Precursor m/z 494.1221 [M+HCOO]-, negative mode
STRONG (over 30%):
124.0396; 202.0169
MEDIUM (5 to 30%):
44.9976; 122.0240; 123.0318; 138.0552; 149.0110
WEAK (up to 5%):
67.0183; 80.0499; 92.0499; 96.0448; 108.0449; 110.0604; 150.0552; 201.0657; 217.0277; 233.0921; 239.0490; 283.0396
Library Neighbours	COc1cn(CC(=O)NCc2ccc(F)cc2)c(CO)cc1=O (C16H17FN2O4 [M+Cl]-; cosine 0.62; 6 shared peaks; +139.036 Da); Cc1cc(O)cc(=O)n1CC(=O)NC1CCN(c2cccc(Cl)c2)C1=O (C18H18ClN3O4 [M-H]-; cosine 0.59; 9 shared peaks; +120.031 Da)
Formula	C20H23N3O7S
Smiles	COC(=O)c1cc(S(=O)(=O)N2CCCC2C(=O)Nc2ccc3c(c2)OCCO3)cn1C
Instrument	Orbitrap ID-X
Collision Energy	60% (normalized)
